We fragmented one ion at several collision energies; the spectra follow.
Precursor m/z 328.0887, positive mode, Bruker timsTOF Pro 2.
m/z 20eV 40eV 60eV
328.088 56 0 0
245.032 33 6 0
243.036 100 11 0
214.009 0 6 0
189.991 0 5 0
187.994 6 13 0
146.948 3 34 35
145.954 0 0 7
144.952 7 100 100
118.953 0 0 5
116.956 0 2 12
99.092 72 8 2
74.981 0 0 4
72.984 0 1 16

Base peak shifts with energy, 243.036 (C10H12ClN2OS+) first, then 144.952 (C5H2ClOS+) at the top of the ramp.
ADDUCT	[M+H]+
FORMULA	C14H18ClN3O2S
SMILES	O=C(CN1CCN(C(=O)c2ccc(Cl)s2)CC1)NC1CC1
